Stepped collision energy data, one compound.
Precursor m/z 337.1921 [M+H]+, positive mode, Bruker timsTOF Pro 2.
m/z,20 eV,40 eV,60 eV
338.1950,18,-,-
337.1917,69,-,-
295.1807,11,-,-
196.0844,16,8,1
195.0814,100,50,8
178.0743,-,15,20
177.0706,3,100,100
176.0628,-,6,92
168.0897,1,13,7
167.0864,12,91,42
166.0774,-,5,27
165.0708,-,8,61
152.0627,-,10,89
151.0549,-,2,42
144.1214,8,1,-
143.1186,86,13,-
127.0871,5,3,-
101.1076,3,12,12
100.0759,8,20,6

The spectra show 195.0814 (C14H11O+) as the strongest signal at low energy, with 177.0706 (C14H9+) taking its place at high energy.
1. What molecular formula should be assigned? C21H24N2O2
2. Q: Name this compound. 1-{4-[2-(naphthalen-1-yl)cyclopropanecarbonyl]-1,4-diazepan-1-yl}ethan-1-one
3. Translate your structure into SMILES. CC(=O)N1CCCN(C(=O)C2CC2c2cccc3ccccc23)CC1
